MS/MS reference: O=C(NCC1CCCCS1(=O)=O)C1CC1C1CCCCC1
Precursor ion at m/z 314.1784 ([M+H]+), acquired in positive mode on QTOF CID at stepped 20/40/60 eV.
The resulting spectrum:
major (over 30%): 91.0546 [C7H7+]; 105.0702 [C8H9+]; 133.1015 [C10H13+]; 151.1118 [C10H15O+]; 314.1784 [C16H28NO3S+]
moderate (5 to 30%): 67.0545 [C5H7+]; 77.0393 [C6H5+]; 79.0551 [C6H7+]; 81.0701 [C6H9+]; 107.0862 [C8H11+]; 164.0741 [C6H14NO2S+]
minor (up to 5%): 85.0655; 93.0696 [C7H9+]; 97.0653 [C6H9O+]; 123.1168 [C9H15+]; 131.0869 [C10H11+]
